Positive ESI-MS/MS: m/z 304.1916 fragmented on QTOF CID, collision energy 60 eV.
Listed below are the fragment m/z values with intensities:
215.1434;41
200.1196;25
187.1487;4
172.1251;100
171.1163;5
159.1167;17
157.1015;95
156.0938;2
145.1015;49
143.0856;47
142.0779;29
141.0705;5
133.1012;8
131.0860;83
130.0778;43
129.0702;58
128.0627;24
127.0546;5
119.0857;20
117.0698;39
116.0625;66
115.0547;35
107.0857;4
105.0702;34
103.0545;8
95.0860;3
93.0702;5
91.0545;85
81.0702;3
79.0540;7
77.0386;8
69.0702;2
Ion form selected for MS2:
[M+H]+
Provide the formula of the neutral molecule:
C18H25NO3
Best-matching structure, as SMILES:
CC1(C)CCC(C)(C)c2cc(C(=O)NCCC(=O)O)ccc21
